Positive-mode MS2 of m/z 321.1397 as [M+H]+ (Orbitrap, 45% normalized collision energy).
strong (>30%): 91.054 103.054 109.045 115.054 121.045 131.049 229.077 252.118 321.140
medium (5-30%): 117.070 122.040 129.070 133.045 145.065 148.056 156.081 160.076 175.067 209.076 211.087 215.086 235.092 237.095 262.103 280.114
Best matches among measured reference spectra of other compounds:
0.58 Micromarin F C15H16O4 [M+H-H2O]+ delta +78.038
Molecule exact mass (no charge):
320.1325
Possible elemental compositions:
C20H17FN2O (-0.2 ppm), C10H15F3N8O (+1.0 ppm), C10H23F3N4S2 (+2.5 ppm), C10H23F2N2O5P (+3.6 ppm); 23 CHNOPSFCl formulas within 5 ppm
Formula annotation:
C20H17FN2O
Fragment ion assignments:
229.077 C13H10FN2O+; 115.054 C9H7+; 91.054 C7H7+
SMILES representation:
Cc1noc2c1N=C(c1ccc(F)cc1)CC(c1ccccc1)C2
Name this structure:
5-(4-fluorophenyl)-3-methyl-7-phenyl-7,8-dihydro-6H-isoxazolo[4,5-b]azepine
